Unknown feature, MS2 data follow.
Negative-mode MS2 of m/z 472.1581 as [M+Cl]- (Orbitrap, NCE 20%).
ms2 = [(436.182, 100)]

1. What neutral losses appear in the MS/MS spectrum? ClH (hydrogen chloride) to 436.182
2. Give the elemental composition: C23H27N5O2S
3. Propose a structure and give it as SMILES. C(=O)(NC(CCC)C(=O)Nc1cccc(N2CCCC2)c1)c1cnc2snc(C)c2c1
